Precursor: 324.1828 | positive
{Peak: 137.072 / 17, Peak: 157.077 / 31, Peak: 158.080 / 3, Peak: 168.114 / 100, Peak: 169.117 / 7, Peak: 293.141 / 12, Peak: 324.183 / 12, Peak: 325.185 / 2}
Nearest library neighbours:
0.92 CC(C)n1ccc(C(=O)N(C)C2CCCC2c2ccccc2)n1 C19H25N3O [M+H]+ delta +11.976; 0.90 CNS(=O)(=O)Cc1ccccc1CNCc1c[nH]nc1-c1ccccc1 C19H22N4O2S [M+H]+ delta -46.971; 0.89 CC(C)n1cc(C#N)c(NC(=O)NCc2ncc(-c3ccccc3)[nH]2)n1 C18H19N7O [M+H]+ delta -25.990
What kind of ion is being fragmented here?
[M+H]+
Based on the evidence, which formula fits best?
C18H21N5O
Can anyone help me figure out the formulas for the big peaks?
293.141 C17H17N4O+; 168.114 C8H14N3O+; 157.077 C10H9N2+; 137.072 C7H9N2O+
SMILES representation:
CCc1cc(C(=O)N(C)Cc2cc(-c3ccccc3)[nH]n2)nn1C
Instrument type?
Bruker timsTOF Pro 2
Collision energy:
20 eV
CCS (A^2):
184.3
